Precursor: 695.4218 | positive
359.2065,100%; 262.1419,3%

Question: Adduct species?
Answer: [2M+Na]+
Question: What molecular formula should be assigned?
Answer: C17H28N4O3
Question: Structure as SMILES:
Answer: Cn1cnnc1CC1(O)CCCN(C(=O)COCC2CCCC2)C1
Question: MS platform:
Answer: Bruker timsTOF Pro 2
Question: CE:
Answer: 40 eV
Question: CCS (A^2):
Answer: 260.1
